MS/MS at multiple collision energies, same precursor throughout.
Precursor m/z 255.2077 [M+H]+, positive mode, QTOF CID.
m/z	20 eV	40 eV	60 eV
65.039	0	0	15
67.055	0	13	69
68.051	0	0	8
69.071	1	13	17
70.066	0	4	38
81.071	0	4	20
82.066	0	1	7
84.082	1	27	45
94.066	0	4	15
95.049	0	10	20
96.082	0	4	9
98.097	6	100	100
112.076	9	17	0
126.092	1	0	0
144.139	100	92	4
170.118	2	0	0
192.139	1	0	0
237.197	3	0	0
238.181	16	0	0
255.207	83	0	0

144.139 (C8H18NO+) is most intense at low collision energy but is overtaken by 98.097 (C6H12N+) at high collision energy.
Determine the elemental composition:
C14H26N2O2
Structure, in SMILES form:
CCOCC1CCCN(C(=O)C2CCCC2N)C1
